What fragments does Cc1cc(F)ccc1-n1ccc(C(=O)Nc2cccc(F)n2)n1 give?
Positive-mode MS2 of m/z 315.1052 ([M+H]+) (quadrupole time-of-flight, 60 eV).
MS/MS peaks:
mz,intensity
76.019,6
83.030,4
96.026,18
101.039,9
107.030,3
108.038,6
109.046,8
121.046,7
126.035,4
128.050,8
133.033,13
135.048,21
146.042,15
148.057,30
155.062,4
160.044,100
173.052,9
174.059,5
175.067,3
203.062,14
